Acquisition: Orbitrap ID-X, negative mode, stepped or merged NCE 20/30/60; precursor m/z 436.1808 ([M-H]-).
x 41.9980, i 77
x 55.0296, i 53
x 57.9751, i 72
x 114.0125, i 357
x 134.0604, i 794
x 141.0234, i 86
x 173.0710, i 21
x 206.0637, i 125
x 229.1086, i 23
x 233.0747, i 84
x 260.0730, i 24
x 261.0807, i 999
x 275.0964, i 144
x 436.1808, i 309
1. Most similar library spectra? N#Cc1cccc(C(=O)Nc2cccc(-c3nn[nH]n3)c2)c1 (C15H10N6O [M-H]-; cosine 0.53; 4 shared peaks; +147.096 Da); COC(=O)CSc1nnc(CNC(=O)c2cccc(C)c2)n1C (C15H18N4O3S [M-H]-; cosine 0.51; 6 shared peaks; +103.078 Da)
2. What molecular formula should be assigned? C23H27N5O2S
3. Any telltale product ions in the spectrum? 41.9980 = cyanate
4. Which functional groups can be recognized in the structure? amide; thioether; benzene ring
5. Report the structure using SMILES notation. CCc1cccc(C)c1NC(=O)CSc1nnc(CNC(=O)c2cccc(C)c2)n1C
